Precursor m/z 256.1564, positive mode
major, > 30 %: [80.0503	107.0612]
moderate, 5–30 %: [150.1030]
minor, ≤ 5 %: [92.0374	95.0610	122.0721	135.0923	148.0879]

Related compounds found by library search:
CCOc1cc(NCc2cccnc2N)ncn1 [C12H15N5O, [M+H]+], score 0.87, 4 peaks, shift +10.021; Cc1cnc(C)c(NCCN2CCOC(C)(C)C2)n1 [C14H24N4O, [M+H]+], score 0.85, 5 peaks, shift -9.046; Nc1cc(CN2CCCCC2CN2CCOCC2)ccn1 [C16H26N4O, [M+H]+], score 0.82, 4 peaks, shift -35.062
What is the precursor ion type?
[M+H]+
Neutral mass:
255.1484
Which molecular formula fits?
C14H17N5
Parent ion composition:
C14H18N5+
Annotate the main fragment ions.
150.1030 C8H12N3+, 122.0721 C6H8N3+, 107.0612 C6H7N2+, 92.0374 C5H4N2+, 80.0503 C5H6N+
Resolved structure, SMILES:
Nc1cccc(CNc2ncnc3c2CCCC3)n1
Instrument:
Bruker timsTOF Pro 2
Energy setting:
60 eV
Collision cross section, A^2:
161.1
